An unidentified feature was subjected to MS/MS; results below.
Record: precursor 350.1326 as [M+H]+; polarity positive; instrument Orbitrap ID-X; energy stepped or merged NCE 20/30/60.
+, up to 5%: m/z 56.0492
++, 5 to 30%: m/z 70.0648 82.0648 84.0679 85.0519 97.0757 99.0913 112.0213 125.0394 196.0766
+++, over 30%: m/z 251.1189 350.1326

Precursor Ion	C17H21FN3O2S+
Formula	C17H20FN3O2S
Smiles	C(c1nc(C)cs1)N1CCN(C(=O)COc2ccccc2F)CC1
